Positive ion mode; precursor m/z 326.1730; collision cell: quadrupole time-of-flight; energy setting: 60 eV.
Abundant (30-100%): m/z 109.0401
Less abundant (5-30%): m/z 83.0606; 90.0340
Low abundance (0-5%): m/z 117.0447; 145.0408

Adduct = [M+H]+
Neutral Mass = 325.1651
Formula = C16H19N7O
Precursor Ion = C16H20N7O+
Fragments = 109.0401 C5H5N2O+; 90.0340 C6H4N+; 83.0606 C4H7N2+
Groups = amide, benzene ring, pyrazole
Smiles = CCn1nc(C)cc1C(=O)Nc1cccc(-c2nnnn2CC)c1
Name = 1-ethyl-N-[3-(1-ethyl-1H-1,2,3,4-tetrazol-5-yl)phenyl]-3-methyl-1H-pyrazole-5-carboxamide
